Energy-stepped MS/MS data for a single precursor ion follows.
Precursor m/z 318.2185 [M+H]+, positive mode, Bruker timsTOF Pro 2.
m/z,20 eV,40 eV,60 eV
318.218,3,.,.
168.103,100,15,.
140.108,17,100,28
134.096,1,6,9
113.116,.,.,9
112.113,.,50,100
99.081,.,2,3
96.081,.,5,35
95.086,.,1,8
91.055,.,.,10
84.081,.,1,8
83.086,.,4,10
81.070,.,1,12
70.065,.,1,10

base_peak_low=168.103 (C9H14NO2+); base_peak_high=112.113 (C7H14N+)
Formula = C18H27N3O2
Smiles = CN(C)c1cccc(CNC(=O)CN2CCCCCCC2=O)c1
Name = N-{[3-(dimethylamino)phenyl]methyl}-2-(2-oxoazocan-1-yl)acetamide
